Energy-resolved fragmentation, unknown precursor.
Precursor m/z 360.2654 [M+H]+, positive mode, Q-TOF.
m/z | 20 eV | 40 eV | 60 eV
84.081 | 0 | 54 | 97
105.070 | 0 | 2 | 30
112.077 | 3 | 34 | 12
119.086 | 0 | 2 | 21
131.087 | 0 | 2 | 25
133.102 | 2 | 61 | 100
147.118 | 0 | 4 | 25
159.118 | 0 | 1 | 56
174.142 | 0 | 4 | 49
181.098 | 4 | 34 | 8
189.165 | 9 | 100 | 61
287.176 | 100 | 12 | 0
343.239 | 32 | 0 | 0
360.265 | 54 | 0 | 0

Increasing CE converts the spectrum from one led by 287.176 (C17H23N2O2+) to one led by 133.102 (C10H13+).
Fragments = 343.239 C21H31N2O2+; 287.176 C17H23N2O2+; 189.165 C14H21+; 181.098 C9H13N2O2+; 174.142 C13H18+; 159.118 C12H15+; 147.118 C11H15+; 133.102 C10H13+
Formula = C21H33N3O2
Smiles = Cc1cc(C(C)(C)C)cc(C)c1CCNC(=O)C1CCN(C(N)=O)CC1
